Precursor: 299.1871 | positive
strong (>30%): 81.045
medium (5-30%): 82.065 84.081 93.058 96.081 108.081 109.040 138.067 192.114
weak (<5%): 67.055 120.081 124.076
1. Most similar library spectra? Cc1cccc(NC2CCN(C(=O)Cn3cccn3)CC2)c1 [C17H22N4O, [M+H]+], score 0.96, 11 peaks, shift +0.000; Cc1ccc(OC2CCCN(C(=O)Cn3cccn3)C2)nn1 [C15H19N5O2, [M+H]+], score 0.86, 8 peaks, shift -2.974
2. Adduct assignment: [M+H]+
3. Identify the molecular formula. C17H22N4O
4. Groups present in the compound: amide, aniline nitrogen, benzene ring, piperidine, pyrazole
5. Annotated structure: CN(c1ccccc1)C1CCN(C(=O)Cn2cccn2)CC1
6. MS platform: Bruker timsTOF Pro 2
7. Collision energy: 40 eV
8. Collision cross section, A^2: 163.0
